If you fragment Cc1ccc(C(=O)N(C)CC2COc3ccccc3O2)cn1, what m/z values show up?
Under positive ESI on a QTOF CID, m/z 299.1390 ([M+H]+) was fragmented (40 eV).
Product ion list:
70.0655 27
92.0501 523
94.0654 78
120.0453 999
122.0608 715
149.0717 107
151.0870 34
191.1187 473
Ion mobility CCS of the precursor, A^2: 161.7
